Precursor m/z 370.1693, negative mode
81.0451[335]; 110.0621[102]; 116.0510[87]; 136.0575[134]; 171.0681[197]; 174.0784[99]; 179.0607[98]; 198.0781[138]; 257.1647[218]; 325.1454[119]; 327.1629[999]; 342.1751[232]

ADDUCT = [M-H]-
CANDIDATE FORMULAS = C19H22FN5O2 (+2.2 ppm), C14H28F2N3O4P (-5.3 ppm), C22H29NS2 (+6.6 ppm), C10H26ClN9O4 (-8.2 ppm); 56 CHNOPSFCl formulas within 10 ppm
FORMULA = C19H22FN5O2
SMILES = O=C(c1cc(N2CCNC2=O)ccc1F)N1CCC(Cc2ncc[nH]2)CC1
INSTRUMENT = Bruker timsTOF Pro 2
COLLISION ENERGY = 40 eV
CCS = 196.3
